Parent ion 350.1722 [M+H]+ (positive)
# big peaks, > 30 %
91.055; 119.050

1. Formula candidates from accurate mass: C18H19N7O (-0.5 ppm), C12H24ClF4N5 (-2.0 ppm), C20H28ClNS (+5.2 ppm); 46 CHNOPSFCl formulas within 10 ppm
2. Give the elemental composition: C18H19N7O
3. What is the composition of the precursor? C18H20N7O+
4. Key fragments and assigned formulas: 119.050 C8H7O+, 91.055 C7H7+
5. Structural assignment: Cc1ccccc1C(=O)N1CC2CC(Nc3ccc4nnnn4n3)C2C1
6. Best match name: 3-(2-methylbenzoyl)-N-{[1,2,3,4]tetrazolo[1,5-b]pyridazin-6-yl}-3-azabicyclo[3.2.0]heptan-6-amine
7. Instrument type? Bruker timsTOF Pro 2
8. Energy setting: 60 eV
9. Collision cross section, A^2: 179.3
